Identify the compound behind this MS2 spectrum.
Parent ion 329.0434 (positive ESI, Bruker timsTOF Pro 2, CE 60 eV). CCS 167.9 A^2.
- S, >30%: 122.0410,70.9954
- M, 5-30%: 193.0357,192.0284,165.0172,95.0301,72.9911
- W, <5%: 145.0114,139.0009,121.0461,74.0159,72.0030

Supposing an [M+H]+ ion, M works out to 329.0434 - 1.0073 = 328.0361 Da.
Taking C13H13FN2O3S2 from the 112 candidates at 10 ppm (+2.9 ppm error, RDBE 8).
Consistent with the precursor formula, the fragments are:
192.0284 C10H7FNS+, loss of C3H7NO3S
95.0301 C6H4F+, loss of C7H10N2O3S2
72.0030 C3H4S+, loss of C10H10FN2O3S
70.9954 C3H3S+, loss of C10H11FN2O3S
Output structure CC(C(N)=O)S(=O)(=O)Cc1csc(-c2ccc(F)cc2)n1, formula C13H13FN2O3S2.
